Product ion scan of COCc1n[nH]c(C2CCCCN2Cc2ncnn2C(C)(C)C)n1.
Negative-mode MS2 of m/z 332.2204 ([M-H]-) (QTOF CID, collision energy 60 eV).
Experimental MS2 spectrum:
Peak: 78.035 / 3
Peak: 81.045 / 11
Peak: 95.036 / 3
Peak: 95.050 / 6
Peak: 96.082 / 5
Peak: 97.077 / 52
Peak: 120.056 / 3
Peak: 121.076 / 4
Peak: 123.026 / 3
Peak: 125.058 / 10
Peak: 137.044 / 3
Peak: 138.067 / 28
Peak: 151.074 / 5
Peak: 163.098 / 4
Peak: 165.114 / 12
Peak: 176.108 / 3
Peak: 190.111 / 4
Peak: 195.125 / 100
Peak: 207.125 / 5
Peak: 208.129 / 3
CCS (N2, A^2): 193.7
